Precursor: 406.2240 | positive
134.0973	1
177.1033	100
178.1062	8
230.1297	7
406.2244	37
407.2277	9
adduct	[M+H]+
neutral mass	405.2165
candidate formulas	C23H27N5O2 (+0.6 ppm), C17H35ClF3N3S (-6.2 ppm), C14H30F3N5O5 (-7.8 ppm), C20H28F5N3 (-8.9 ppm); 66 CHNOPSFCl formulas within 10 ppm
formula	C23H27N5O2
groups	urea, benzene ring, pyridine, piperidine
smiles	Cc1cccc(CCCNC(=O)N2CCC(c3nc(-c4ccccc4)no3)CC2)n1
instrument	Bruker timsTOF Pro 2
collision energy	20 eV
ccs	194.9
